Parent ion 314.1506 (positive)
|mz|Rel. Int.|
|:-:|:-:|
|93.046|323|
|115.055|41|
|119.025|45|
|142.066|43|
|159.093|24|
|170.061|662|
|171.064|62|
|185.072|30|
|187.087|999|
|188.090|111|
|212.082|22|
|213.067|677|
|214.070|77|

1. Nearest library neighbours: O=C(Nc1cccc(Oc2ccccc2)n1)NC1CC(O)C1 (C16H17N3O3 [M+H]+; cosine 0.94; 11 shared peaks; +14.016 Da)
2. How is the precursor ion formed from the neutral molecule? [M+H]+
3. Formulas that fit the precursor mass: C17H19N3O3 (+2.2 ppm), C15H21F2N3S (+2.9 ppm), C17H22ClF2N (+7.8 ppm), C11H24ClN3O5 (+9.2 ppm); 35 CHNOPSFCl formulas within 10 ppm
4. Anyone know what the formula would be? C17H19N3O3
5. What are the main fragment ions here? 213.067 C12H9N2O2+, 187.087 C11H11N2O+, 170.061 C11H8NO+
6. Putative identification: 1-(6-phenoxypyridin-2-yl)-3-{[(1r,3r)-3-hydroxycyclobutyl]methyl}urea
7. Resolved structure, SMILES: O=C(NCC1CC(O)C1)Nc1cccc(Oc2ccccc2)n1
8. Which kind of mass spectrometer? Bruker timsTOF Pro 2
9. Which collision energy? 40 eV
10. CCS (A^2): 181.8
